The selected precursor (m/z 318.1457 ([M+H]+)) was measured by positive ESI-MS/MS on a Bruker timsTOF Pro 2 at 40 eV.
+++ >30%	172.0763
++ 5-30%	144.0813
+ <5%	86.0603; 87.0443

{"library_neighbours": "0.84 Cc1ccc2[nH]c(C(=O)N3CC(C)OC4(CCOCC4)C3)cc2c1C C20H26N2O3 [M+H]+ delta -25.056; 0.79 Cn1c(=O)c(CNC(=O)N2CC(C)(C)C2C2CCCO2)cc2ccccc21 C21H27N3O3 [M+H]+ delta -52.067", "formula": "C16H19N3O4", "precursor_ion": "C16H20N3O4+", "fragments": "172.0763 C11H10NO+; 144.0813 C10H10N+", "smiles": "Cn1c(=O)c(CNC(=O)NCCCC(=O)O)cc2ccccc21"}
